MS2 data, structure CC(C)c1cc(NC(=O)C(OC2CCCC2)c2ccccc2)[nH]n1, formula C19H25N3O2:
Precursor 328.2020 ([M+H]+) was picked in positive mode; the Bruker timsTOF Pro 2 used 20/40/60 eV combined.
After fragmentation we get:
79.055		2 C6H7+
94.040		15 C4H4N3+
107.050		6 C7H7O+
136.087		11 C7H10N3+
145.076		3
172.087		26 C10H10N3+
198.103		12 C12H12N3+
200.082		2 C11H10N3O+
214.135		70 C13H16N3+
242.130		100 C14H16N3O+
260.140		6 C14H18N3O2+
328.202		4 C19H26N3O2+
CCS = 190.8
